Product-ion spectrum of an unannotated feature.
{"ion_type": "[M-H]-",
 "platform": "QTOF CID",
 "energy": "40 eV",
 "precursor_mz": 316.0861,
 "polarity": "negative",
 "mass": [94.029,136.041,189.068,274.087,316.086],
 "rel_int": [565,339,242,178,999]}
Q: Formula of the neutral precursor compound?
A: C16H16ClN3O2
Q: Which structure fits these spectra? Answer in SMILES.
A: O=C(c1ccc(O)nc1)N1CCN(c2ccccc2Cl)CC1
